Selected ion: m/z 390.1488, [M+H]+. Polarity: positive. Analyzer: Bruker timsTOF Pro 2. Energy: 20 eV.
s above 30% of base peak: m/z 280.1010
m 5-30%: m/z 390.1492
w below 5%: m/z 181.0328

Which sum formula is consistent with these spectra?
C19H23N3O4S
What's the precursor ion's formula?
C19H24N3O4S+
Structure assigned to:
3-cyclopropyl-5-[(2R,4S)-1-(2,3-dihydro-1H-indene-5-sulfonyl)-4-methoxypyrrolidin-2-yl]-1,2,4-oxadiazole
Give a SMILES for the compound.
COC1CC(c2nc(C3CC3)no2)N(S(=O)(=O)c2ccc3c(c2)CCC3)C1
